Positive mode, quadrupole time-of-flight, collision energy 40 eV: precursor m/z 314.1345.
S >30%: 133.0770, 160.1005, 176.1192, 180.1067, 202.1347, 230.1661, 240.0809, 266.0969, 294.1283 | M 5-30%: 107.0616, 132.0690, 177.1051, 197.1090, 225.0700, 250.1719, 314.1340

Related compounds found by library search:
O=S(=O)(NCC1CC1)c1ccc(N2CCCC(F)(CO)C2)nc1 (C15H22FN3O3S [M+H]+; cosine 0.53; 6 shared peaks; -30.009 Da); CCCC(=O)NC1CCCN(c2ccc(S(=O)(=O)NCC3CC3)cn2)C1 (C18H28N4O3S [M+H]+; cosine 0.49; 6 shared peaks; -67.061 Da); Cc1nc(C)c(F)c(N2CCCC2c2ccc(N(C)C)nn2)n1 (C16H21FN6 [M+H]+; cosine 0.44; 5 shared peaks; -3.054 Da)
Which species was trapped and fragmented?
[M+H]+
Formula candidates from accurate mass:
C8H20ClN7O4 (+2.2 ppm), C14H23N3OS2 (-3.3 ppm), C14H20FN3O2S (+3.8 ppm), C11H18F3N3O4 (+7.3 ppm); 36 CHNOPSFCl formulas within 10 ppm
Which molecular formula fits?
C14H20FN3O2S
Fragment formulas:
294.1283 C14H20N3O2S+, 266.0969 C12H16N3O2S+, 240.0809 C10H14N3O2S+, 225.0700 C10H13N2O2S+
Which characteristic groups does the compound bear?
sulfonamide, pyridine, piperidine, pyrrolidine
Elucidated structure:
O=S(=O)(c1ccnc(N2CCCC(F)C2)c1)N1CCCC1
